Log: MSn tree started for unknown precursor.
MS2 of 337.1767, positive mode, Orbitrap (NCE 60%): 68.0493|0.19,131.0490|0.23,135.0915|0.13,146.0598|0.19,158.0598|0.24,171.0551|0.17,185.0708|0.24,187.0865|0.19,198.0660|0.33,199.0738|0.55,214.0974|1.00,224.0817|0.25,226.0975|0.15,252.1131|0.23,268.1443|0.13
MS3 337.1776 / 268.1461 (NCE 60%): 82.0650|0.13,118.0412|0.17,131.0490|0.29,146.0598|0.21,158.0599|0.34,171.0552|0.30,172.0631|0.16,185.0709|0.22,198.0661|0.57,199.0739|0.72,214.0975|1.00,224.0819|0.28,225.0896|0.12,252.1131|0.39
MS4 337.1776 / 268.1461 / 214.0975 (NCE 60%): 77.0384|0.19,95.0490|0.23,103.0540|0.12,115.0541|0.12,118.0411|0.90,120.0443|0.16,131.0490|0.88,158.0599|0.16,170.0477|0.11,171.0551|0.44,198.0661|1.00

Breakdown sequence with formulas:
C18H21N6O+, minus C2H3N3 gives C16H18N3O+, minus C4H6 gives C12H12N3O+
What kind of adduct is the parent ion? [M+H]+
Neutral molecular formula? C18H20N6O
Predicted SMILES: COc1ccccc1-c1ccc(N2CCC(n3ccnn3)CC2)nn1
